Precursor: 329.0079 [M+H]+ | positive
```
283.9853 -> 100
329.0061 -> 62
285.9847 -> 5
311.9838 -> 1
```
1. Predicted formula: C11H13BrN4OS
2. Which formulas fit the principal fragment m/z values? 283.9853 C10H11BrN3S+
3. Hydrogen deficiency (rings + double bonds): 7
4. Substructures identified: amide, thiophene, pyrimidine, aryl bromide
5. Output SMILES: CC(C)C(Nc1ncnc2cc(Br)sc12)C(N)=O
6. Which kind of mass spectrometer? Bruker timsTOF Pro 2
7. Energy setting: 20 eV
8. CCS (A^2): 167.5
